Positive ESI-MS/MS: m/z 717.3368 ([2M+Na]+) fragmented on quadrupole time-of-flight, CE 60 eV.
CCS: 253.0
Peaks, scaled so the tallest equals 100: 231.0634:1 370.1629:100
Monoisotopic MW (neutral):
347.1733
Which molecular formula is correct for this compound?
C19H25NO5
Structure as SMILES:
COc1ccc2c(c1)CC(C(=O)NCC1(C(=O)O)CCCCC1)CO2
